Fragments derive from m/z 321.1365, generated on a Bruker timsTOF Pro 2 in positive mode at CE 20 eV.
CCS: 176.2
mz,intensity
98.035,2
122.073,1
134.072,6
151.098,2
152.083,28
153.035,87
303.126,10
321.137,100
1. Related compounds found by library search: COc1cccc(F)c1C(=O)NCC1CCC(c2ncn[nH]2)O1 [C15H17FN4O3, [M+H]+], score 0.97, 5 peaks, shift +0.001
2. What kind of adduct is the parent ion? [M+H]+
3. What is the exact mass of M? 320.1285
4. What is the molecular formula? C15H17FN4O3
5. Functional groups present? amide, methoxy, benzene ring, aryl fluoride
6. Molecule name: 3-fluoro-4-methoxy-N-{[(2R,5S)-5-(1H-1,2,4-triazol-5-yl)oxolan-2-yl]methyl}benzamide
7. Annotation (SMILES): c1(OC)ccc(C(=O)NCC2CCC(c3ncn[nH]3)O2)cc1F
